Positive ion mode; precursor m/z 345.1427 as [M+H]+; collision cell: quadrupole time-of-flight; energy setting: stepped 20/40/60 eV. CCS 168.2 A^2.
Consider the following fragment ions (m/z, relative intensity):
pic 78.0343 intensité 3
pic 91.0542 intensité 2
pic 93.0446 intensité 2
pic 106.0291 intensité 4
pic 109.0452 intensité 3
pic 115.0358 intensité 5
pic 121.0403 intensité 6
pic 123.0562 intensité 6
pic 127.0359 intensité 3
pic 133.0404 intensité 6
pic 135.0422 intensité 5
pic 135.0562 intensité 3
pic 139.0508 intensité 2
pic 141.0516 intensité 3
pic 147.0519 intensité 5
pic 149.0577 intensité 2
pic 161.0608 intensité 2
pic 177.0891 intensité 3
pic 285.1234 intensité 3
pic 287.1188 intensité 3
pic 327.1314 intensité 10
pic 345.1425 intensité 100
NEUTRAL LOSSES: H2O (water) to 327.1314
FORMULA: C16H19F3N2O3
SMILES: O=C(O)c1cccnc1N1CCC(C(F)(F)F)C2(CCOCC2)C1
NAME: 2-[5-(trifluoromethyl)-9-oxa-2-azaspiro[5.5]undecan-2-yl]pyridine-3-carboxylic acid
